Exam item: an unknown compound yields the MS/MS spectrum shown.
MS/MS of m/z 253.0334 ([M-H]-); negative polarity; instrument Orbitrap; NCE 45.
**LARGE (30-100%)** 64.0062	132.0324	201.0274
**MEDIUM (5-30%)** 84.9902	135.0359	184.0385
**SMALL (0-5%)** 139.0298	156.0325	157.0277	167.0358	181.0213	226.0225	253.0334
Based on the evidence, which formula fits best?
C10H5F3N4O
Structure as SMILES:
N#CC(C#N)=NNc1ccc(OC(F)(F)F)cc1
Identity:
FCCP
